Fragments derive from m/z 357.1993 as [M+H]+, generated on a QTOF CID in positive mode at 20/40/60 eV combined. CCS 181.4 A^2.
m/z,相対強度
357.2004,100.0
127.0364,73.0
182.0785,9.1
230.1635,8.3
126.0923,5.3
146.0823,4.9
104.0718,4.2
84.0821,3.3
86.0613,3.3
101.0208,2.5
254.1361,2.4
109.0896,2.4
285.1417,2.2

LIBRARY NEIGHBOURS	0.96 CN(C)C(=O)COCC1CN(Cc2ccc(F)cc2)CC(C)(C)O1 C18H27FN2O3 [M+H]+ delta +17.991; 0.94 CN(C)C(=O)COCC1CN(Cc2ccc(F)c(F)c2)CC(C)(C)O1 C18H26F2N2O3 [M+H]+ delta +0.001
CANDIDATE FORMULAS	C18H26F2N2O3 (+2.5 ppm), C12H29ClN6O4 (-5.2 ppm), C11H23F3N8O2 (+6.8 ppm), C13H24F4N6O (-7.7 ppm), C23H26F2O (-8.8 ppm); 49 CHNOPSFCl formulas within 10 ppm
FORMULA	C18H26F2N2O3
PRECURSOR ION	C18H27F2N2O3+
SMILES	CN(C)C(=O)COCC1CN(Cc2ccc(F)cc2F)CC(C)(C)O1
